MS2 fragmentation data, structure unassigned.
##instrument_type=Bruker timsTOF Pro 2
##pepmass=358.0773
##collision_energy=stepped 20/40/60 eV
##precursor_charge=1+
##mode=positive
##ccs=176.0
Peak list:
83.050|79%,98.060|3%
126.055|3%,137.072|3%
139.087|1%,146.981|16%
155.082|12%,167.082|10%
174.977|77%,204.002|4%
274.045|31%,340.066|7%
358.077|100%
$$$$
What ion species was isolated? [M+H]+. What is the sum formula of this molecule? C15H14ClF2N3O3. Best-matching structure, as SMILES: O=C(NCC1CCOC1c1nc(C)no1)c1cc(F)c(Cl)cc1F.
